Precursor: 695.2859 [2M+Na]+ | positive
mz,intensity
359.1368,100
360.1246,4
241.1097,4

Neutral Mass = 336.1474
Formula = C20H20N2O3
Fragments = 359.1368 C20H20N2NaO3+
Instrument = Bruker timsTOF Pro 2
Collision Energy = 60 eV
Ccs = 258.3
